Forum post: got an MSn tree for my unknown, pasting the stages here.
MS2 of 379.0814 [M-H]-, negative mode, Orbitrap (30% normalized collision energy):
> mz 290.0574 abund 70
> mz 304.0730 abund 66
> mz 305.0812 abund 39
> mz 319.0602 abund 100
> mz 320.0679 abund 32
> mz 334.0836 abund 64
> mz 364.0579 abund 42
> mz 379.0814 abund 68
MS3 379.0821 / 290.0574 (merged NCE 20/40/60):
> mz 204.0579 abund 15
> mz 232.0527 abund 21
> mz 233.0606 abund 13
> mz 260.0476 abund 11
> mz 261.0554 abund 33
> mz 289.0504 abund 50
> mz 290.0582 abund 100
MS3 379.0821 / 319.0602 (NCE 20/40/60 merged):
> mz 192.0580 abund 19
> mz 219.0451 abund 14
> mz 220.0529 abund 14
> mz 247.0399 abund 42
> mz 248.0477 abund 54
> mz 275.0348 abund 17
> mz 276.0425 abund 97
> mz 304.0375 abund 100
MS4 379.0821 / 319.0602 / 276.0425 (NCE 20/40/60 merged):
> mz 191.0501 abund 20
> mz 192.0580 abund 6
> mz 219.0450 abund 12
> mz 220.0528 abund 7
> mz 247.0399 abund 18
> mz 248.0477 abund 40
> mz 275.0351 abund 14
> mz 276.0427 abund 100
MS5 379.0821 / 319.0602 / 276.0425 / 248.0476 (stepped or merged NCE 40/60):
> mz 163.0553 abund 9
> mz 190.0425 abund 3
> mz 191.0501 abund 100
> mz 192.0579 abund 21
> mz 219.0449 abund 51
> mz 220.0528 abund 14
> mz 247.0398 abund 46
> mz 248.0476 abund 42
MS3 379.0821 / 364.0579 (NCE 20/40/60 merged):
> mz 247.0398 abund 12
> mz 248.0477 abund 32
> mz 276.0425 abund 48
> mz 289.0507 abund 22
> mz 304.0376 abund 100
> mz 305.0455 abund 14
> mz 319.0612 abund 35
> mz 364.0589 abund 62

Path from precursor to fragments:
C21H15O7-, minus C3H5O3 gives C18H10O4-
C21H15O7-, minus C2H4O2 gives C19H11O5-, minus C2H3O gives C17H8O4-, minus CO gives C16H8O3-
C21H15O7-, minus CH3 gives C20H12O7-
1. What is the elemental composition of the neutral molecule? C21H16O7
2. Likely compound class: Lignans, neolignans and related compounds > Arylnaphthalene lignans
3. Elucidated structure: COc1cc2c(O)c3c(c(-c4ccc5c(c4)OCO5)c2cc1OC)C(=O)OC3
4. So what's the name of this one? Diphyllin
